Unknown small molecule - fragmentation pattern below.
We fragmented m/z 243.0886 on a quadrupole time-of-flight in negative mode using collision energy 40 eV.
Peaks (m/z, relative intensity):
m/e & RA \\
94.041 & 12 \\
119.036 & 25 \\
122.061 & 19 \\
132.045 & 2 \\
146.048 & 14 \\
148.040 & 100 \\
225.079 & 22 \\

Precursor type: [M-H]-. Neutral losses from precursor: H2O (water) to 225.079. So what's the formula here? C12H12N4O2. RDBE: 9. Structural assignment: Cc1ccc(NC(=O)c2nccnc2N)c(O)c1.
